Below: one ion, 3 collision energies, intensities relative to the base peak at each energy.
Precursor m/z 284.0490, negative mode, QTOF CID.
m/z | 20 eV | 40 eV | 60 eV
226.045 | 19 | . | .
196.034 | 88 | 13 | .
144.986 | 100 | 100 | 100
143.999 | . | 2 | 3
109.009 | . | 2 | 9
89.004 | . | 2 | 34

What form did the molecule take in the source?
[M-H]-
Annotated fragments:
226.045 C11H10ClFNO-, 196.034 C10H8ClFN-, 144.986 C6H3ClFO-, 89.004 C6HO-
Assigned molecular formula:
C13H13ClFNO3
Annotated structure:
O=C(COc1ccc(Cl)c(F)c1)NC1C2COCC21
Known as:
2-(4-chloro-3-fluorophenoxy)-N-[(1R,5S,6R)-3-oxabicyclo[3.1.0]hexan-6-yl]acetamide
